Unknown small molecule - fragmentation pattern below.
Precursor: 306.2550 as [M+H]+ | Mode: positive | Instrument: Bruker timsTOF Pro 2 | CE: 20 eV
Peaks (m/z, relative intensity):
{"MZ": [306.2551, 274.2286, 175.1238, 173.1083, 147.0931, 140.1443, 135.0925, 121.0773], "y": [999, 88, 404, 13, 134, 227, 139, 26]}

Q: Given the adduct [M+H]+, what is the neutral mass? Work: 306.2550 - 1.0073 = 305.2477 Da.
Tolerance 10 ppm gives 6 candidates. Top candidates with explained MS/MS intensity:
C15H32FN3O2 -0.4 ppm, 31%
C16H36NO2P -2.1 ppm, 47%
C17H36ClNO -2.7 ppm, 22%
C18H31N3O +3.3 ppm, 99%
C11H28FN9 +8.4 ppm, 22%
Preferred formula C18H31N3O -- +3.3 ppm, RDBE 5, strongest fragment support.
Peak-by-peak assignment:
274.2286 C17H28N3+, loss of methanol (CH4O)
175.1238 C11H15N2+, loss of C7H17NO
147.0931 C9H11N2+, loss of C9H21NO
140.1443 C9H18N+, loss of C9H14N2O
135.0925 C8H11N2+, loss of C10H21NO
Fragmentation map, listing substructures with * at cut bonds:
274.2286 *C(CC)(CC)CNC1CCN(Cc2ccccn2)CC1
175.1238 *C1CCN(Cc2ccccn2)CC1
Everything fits N1(Cc2ccccn2)CCC(NCC(CC)(CC)OC)CC1, a C18H31N3O molecule.
